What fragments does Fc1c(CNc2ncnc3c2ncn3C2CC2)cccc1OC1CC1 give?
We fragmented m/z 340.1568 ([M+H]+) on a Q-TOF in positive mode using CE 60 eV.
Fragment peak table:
**large (>30%)** 91.0545	109.0451	115.0545
**medium (5-30%)** 77.0388	83.0295	96.0373	117.0702	122.0530	125.0401	127.0547	145.0652	149.0401
Collision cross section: 182.9
